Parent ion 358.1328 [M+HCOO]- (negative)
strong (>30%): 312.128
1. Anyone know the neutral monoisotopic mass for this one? 313.1348
2. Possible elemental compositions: C13H25F2NOS2 (+0.1 ppm), C15H23NO4S (-0.6 ppm), C8H23N7O2S2 (-2.8 ppm), C15H21ClFN3O (-3.6 ppm), C16H24FNS2 (+3.8 ppm); 16 CHNOPSFCl formulas within 5 ppm
3. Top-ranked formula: C15H23NO4S
4. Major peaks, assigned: 312.128 C15H22NO4S-
5. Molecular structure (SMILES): COc1cccc(S(=O)(=O)NCC(O)C2CCCCC2)c1
6. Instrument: Orbitrap ID-X
7. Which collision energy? NCE 15%
